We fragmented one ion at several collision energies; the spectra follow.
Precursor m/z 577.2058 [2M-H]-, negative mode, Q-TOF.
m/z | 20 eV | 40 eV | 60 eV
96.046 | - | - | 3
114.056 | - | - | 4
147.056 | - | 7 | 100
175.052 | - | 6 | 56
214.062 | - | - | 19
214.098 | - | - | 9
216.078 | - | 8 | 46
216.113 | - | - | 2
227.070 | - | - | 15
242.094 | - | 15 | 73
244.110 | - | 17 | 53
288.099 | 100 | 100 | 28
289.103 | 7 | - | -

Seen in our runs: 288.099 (C14H14N3O4-) tops the low-energy scan, 147.056 (C8H7N2O-) tops the high-energy scan.
Exercise: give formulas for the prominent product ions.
288.099 C14H14N3O4-; 244.110 C13H14N3O2-; 242.094 C13H12N3O2-; 216.078 C11H10N3O2-; 214.062 C11H8N3O2-; 175.052 C9H7N2O2-; 147.056 C8H7N2O-
Molecular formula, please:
C14H15N3O4
Structure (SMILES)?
Cn1c(=O)[nH]c2ccc(C(=O)N3CCCC3C(=O)O)cc21
